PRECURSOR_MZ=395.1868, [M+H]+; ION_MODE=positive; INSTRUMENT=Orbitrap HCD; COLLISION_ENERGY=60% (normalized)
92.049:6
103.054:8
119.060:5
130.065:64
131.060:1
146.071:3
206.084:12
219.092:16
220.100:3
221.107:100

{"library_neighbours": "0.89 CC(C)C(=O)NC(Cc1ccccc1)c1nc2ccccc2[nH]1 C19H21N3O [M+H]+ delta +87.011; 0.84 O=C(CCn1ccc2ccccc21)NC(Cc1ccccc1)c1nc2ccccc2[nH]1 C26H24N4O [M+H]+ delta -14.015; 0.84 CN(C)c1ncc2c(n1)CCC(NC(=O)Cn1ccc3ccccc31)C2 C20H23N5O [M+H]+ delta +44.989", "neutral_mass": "394.1794", "candidate_formulas": "C25H22N4O (+0.4 ppm), C15H28F2N6S2 (+2.6 ppm), C15H28F5N2O2P (-3.4 ppm); 53 CHNOPSFCl formulas within 5 ppm", "formula": "C25H22N4O", "fragments": "221.107 C15H13N2+, 220.100 C15H12N2+, 219.092 C15H11N2+, 130.065 C9H8N+, 119.060 C7H7N2+, 103.054 C8H7+", "groups": "amide, benzene ring, indole, imidazole", "smiles": "O=C(Cn1ccc2ccccc21)NC(Cc1ccccc1)c1nc2ccccc2[nH]1"}
